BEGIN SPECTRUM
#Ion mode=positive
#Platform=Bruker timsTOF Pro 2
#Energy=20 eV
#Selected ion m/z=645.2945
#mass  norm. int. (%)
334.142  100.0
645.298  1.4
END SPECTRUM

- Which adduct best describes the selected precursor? [2M+Na]+
- What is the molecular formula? C19H21NO3
- Looking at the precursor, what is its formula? C38H42N2NaO6+
- Note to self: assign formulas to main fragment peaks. 334.142 C19H21NNaO3+
